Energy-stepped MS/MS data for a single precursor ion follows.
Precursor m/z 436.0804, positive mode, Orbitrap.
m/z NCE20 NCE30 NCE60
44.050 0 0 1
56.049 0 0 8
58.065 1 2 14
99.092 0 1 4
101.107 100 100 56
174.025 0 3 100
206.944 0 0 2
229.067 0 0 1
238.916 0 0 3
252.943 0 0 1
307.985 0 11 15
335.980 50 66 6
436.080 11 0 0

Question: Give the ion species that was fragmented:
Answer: [M+H]+
Question: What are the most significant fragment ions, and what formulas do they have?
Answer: 335.980 C13H11BrN3OS+; 307.985 C12H11BrN3S+; 101.107 C5H13N2+; 58.065 C3H8N+
Question: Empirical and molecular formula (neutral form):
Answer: C18H22BrN5OS
Question: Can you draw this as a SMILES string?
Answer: Oc1c(C(c2cccc(Br)c2)N2CCN(C)CC2)sc2nc(CC)nn12
